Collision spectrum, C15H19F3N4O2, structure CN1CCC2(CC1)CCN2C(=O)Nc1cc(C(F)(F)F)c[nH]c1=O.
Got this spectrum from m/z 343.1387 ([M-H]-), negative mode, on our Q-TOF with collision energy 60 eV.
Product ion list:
above 30% of base peak: 135.0002, 183.0009 [C7HF2N2O2-], 203.0080 [C7H2F3N2O2-]
5-30%: 107.0047
below 5%: 89.9980 [C5NO-], 100.0002, 127.0101 [C5HF2N2-], 155.0050 [C6HF2N2O-]
Ion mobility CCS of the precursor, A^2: 181.7
